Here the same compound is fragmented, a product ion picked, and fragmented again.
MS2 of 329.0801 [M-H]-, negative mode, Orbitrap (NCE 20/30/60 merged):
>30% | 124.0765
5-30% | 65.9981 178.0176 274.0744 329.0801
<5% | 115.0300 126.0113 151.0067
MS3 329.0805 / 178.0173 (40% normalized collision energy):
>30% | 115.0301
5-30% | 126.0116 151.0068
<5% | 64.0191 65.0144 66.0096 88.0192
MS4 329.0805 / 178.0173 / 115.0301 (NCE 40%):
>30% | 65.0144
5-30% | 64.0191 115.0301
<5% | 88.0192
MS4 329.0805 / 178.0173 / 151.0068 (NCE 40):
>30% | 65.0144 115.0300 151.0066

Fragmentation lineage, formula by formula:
C16H14ClN4O2-, minus C8H9NO2 gives C8H5ClN3-, minus CH2ClN gives C7H3N2-
C16H14ClN4O2-, minus C8H9NO2 gives C8H5ClN3-, minus CHN gives C7H4ClN2-
- Best-fit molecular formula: C16H15ClN4O2
- Write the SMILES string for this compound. CC(C)(C)c1cc(C(=O)C(C#N)=NNc2cccc(Cl)c2)no1
- Name: ESI-09
